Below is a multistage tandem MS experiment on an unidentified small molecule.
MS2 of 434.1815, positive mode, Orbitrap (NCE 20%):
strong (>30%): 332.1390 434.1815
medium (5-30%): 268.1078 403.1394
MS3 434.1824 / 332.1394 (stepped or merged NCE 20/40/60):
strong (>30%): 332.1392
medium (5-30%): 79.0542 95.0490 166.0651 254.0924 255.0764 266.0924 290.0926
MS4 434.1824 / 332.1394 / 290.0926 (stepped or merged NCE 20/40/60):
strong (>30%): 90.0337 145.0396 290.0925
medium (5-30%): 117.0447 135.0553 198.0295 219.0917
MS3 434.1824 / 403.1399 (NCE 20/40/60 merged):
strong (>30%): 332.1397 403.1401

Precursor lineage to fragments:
C23H24N5O4+, minus C3H6N2O2 gives C20H18N3O2+, minus C3H6 gives C17H12N3O2+
C23H24N5O4+, minus CH5N gives C22H19N4O4+
ADDUCT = [M+H]+
FORMULA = C23H23N5O4
SMILES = n1c(-c2ccc(C)cc2)cc(C(=O)NCC2CCCC23NC(=O)NC3=O)c2c(C)noc12
